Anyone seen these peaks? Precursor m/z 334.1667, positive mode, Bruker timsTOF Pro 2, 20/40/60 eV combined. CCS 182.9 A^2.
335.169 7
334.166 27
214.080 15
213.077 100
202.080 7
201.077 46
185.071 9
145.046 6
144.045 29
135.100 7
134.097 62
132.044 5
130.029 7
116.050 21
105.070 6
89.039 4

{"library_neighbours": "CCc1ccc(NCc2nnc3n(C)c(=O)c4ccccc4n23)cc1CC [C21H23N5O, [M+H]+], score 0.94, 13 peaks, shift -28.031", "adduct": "[M+H]+", "formula": "C19H19N5O", "precursor_ion": "C19H20N5O+", "groups": "aniline nitrogen; benzene ring; pyrimidine", "smiles": "Cc1cccc(NCc2nnc3n(C)c(=O)c4ccccc4n23)c1C"}
